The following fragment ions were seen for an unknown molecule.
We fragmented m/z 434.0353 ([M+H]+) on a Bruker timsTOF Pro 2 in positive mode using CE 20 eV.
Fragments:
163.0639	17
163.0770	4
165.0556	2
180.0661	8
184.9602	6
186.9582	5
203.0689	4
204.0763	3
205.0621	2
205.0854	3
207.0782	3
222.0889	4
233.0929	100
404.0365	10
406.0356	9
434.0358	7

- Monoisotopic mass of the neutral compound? 433.0273
- Can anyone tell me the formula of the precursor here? C18H17BrN3O5+
- Write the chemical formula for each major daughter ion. 222.0889 C10H12N3O3+; 184.9602 C7H6BrO+
- Annotation, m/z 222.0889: C10H12N3O3+
- Neutral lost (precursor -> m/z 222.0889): C8H5BrO2
- Based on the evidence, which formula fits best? C18H16BrN3O5
- What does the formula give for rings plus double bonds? 12
- List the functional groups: amide, methoxy, benzene ring, aryl bromide
- Translate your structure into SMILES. COc1ccc(-c2nonc2NC(=O)COc2ccc(Br)cc2)cc1OC
